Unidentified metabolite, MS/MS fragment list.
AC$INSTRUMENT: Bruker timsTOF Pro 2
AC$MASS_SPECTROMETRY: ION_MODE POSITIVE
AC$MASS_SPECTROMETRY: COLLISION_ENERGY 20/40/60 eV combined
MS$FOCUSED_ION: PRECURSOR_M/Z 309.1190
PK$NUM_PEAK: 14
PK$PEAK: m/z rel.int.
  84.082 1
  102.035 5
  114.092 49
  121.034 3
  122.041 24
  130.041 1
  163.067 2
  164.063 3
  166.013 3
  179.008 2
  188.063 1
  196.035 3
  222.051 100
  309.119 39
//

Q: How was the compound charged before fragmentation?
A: [M+H]+
Q: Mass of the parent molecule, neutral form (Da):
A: 308.1107
Q: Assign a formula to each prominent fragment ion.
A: 222.051 C10H9FN3S+; 196.035 C8H7FN3S+; 114.092 C6H12NO+
Q: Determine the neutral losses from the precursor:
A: C4H9NO (morpholine) to 222.051
Q: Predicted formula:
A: C14H17FN4OS
Q: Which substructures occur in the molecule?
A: tertiary amine; thioether; benzene ring; morpholine; aryl fluoride
Q: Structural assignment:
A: Fc1ccccc1-c1nnc(SCCN2CCOCC2)[nH]1
